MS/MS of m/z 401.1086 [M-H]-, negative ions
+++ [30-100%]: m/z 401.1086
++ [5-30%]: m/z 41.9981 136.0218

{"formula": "C21H23ClN2O2S", "fragments": "41.9981 CNO-", "diagnostic_ions": "41.9981 = cyanate", "name": "1-(2-CHLOROBENZOYL)-N-{[4-(METHYLSULFANYL)PHENYL]METHYL}PIPERIDINE-3-CARBOXAMIDE", "smiles": "CSc1ccc(CNC(=O)C2CCCN(C(=O)c3ccccc3Cl)C2)cc1", "instrument": "Orbitrap ID-X", "collision_energy": "NCE 20/45/60 merged"}
